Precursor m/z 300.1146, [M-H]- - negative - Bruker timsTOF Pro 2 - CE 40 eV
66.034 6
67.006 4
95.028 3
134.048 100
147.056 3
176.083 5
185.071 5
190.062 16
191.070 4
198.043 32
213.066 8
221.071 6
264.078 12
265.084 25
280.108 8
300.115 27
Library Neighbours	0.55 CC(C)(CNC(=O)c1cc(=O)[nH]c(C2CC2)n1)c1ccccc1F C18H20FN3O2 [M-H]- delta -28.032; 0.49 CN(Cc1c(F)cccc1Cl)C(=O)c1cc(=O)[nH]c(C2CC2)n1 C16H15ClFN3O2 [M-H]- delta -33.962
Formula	C16H16FN3O2
Fragments	280.108 C16H14N3O2-, 265.084 C15H11N3O2-, 264.078 C15H10N3O2-, 190.062 C9H8N3O2-, 134.048 C7H6N2O-
Rdbe	10
Smiles	CN(Cc1ccccc1F)C(=O)c1cc(=O)[nH]c(C2CC2)n1
